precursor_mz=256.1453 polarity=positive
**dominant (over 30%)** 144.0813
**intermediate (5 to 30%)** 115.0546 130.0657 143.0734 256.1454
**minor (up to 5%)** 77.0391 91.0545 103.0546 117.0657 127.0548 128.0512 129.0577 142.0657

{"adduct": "[M+H]+", "neutral_mass": "255.1372", "formula": "C15H17N3O", "fragments": "144.0813 C10H10N+, 143.0734 C10H9N+, 130.0657 C9H8N+", "smiles": "Cc1cn(CC(=O)N(C)CCC#N)c2ccccc12", "name": "N-(2-cyanoethyl)-N-methyl-2-(3-methyl-1H-indol-1-yl)acetamide", "instrument": "Bruker timsTOF Pro 2", "collision_energy": "20/40/60 eV combined", "ccs": "156.4"}
